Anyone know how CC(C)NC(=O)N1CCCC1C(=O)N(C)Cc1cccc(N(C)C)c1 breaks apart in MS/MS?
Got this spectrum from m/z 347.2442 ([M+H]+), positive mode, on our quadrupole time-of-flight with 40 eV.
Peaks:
Intense (above 30% of base peak)	70.065	134.097
Moderate (5-30%)	165.139
Faint (below 5%)	91.054	93.070	119.073	155.118	203.155
